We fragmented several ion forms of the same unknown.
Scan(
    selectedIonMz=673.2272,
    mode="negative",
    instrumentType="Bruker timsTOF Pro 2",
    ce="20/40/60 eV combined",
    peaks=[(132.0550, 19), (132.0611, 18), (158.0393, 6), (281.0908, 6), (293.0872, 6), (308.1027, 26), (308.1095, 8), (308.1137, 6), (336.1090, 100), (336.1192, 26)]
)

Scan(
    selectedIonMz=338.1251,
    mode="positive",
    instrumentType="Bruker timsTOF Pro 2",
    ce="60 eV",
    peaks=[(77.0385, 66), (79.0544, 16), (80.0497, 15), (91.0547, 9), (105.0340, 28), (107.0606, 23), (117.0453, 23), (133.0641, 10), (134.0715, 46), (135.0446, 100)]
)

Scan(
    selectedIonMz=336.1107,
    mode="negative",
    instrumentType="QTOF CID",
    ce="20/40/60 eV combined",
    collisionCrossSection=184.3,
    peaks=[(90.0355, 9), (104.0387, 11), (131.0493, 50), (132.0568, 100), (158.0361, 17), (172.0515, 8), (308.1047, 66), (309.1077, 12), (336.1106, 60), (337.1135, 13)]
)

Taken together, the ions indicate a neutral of 337.1172 from 673.2272 as [2M-H]-, 337.1178 from 338.1251 as [M+H]+, 337.1180 from 336.1107 as [M-H]-.
So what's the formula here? C17H15N5O3. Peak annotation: from the [M-H]- precursor, 131.0493 C9H7O-; 90.0355 C6H4N-. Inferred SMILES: c1cc2c(cc1CCC(=O)Nc1cccc(-n3cnnn3)c1)OCO2.
